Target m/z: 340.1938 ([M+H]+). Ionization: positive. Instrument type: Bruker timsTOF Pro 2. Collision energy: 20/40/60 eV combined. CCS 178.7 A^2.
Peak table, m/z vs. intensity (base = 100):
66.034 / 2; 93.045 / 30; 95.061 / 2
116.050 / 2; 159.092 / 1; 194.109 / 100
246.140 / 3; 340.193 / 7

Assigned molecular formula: C19H22FN5. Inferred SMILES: CN(Cc1cccc(C#N)c1)CC1CC(F)CN1Cc1cncnc1.
